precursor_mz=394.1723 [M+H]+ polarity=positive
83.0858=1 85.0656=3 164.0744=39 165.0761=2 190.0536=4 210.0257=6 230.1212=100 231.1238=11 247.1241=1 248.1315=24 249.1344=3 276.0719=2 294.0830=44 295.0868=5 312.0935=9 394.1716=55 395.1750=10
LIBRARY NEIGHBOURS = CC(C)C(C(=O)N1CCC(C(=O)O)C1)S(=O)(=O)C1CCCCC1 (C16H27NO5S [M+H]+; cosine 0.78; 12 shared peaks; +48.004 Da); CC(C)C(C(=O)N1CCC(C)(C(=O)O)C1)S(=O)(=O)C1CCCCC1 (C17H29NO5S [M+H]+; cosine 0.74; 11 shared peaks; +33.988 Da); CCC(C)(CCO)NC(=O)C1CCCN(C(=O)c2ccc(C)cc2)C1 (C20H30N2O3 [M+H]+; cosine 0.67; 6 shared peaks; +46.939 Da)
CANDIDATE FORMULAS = C13H27F4N5S2 (+1.6 ppm), C17H31NO5S2 (+1.7 ppm), C21H26F2NO2P (-4.8 ppm), C10H23F4N9OS (-8.2 ppm); 97 CHNOPSFCl formulas within 10 ppm
FORMULA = C17H31NO5S2
FRAGMENTS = 294.0830 C11H20NO4S2+; 230.1212 C11H20NO2S+; 164.0744 C6H14NO2S+
GROUPS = amide; sulfone
SMILES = CC(C)C(C(=O)N1CCC(C)S(=O)(=O)CC1)S(=O)(=O)C1CCCCC1
INSTRUMENT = Bruker timsTOF Pro 2
COLLISION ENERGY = 20 eV
CCS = 184.8
